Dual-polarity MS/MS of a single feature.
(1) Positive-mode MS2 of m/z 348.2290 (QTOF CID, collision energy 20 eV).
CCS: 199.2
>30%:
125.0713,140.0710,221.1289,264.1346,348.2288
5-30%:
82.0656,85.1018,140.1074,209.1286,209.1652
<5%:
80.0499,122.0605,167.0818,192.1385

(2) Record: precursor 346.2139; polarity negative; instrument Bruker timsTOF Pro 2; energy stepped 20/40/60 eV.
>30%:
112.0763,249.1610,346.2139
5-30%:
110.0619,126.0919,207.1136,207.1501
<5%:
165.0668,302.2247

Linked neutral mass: 347.2217 from 348.2290 as [M+H]+, 347.2212 from 346.2139 as [M-H]-
Elemental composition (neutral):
C19H29N3O3
Fragment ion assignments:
from the [M-H]- precursor, 249.1610 C14H21N2O2-, 207.1501 C12H19N2O-, 207.1136 C11H15N2O2-, 126.0919 C7H12NO-, 112.0763 C6H10NO-
Structure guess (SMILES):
C=C(C)C(C)(C)C(=O)N1CC2C(C1)C2NC(=O)CC(=O)NCC1CC1
